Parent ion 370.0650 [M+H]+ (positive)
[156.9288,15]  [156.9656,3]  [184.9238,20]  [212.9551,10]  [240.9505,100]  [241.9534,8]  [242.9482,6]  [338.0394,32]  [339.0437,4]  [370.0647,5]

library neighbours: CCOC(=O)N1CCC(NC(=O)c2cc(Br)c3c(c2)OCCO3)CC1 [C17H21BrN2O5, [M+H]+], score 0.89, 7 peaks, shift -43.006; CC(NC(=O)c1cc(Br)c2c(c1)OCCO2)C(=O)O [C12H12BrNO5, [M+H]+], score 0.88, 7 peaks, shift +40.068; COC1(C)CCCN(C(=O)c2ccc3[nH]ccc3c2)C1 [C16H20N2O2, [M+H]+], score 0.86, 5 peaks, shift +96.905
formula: C16H20BrNO4
fragments: 338.0394 C15H17BrNO3+, 240.9505 C9H6BrO3+, 212.9551 C8H6BrO2+, 184.9238 C6H2BrO2+, 156.9288 C5H2BrO+
smiles: COC1(C(C)NC(=O)c2cc(Br)c3c(c2)OCCO3)CCC1
instrument: Bruker timsTOF Pro 2
collision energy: 20/40/60 eV combined
ccs: 180.7
